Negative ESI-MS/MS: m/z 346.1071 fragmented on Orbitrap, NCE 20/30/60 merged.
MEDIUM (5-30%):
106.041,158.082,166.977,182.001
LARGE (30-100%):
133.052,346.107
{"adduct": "[M-H]-", "formula": "C16H18ClN5O2", "smiles": "CCOc1c(Cl)cc(CNc2ccc3nc(C)nn3n2)cc1OC"}
